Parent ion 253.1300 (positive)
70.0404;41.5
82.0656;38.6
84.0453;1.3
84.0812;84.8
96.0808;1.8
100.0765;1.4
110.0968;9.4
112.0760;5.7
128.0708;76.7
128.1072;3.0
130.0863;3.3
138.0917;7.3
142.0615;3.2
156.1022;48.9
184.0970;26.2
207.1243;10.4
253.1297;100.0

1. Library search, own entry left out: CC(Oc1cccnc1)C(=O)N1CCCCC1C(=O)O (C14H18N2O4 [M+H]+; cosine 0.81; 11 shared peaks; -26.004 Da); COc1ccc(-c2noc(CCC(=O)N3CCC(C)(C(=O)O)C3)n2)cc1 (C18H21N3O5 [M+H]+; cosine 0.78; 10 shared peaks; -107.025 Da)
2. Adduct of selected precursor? [M+H]+
3. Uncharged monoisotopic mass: 252.1222
4. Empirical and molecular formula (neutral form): C11H16N4O3
5. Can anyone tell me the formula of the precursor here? C11H17N4O3+
6. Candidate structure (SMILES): CC(C(=O)N1CCCCC1C(=O)O)n1cncn1
7. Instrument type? Bruker timsTOF Pro 2
8. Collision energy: stepped 20/40/60 eV
